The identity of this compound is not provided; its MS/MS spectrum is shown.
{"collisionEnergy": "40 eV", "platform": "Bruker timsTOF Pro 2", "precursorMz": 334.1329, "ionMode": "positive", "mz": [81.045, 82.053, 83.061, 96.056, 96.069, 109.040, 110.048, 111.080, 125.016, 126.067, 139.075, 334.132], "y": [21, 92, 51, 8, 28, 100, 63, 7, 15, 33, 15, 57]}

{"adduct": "[M+H]+", "fragments": "126.067 C5H8N3O+, 109.040 C5H5N2O+, 83.061 C4H7N2+, 82.053 C4H6N2+, 81.045 C4H5N2+", "formula": "C17H20ClN3O2", "smiles": "Cn1cncc1C(=O)NCC1(c2ccccc2Cl)CCOCC1"}
